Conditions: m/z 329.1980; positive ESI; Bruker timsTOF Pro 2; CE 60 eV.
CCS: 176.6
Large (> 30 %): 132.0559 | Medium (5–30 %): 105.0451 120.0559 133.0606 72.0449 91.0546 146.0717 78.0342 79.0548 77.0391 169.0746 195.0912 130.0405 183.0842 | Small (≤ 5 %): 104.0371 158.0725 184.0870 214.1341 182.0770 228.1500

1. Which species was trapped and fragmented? [M+H]+
2. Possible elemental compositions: C11H24N10S (+0.3 ppm), C18H24N4O2 (+2.4 ppm), C23H24N2 (-9.8 ppm); 30 CHNOPSFCl formulas within 10 ppm
3. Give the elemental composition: C18H24N4O2
4. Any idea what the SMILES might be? CN(C)C(=O)C1CCC(C2CCN(c3ccncc3C#N)CC2)O1
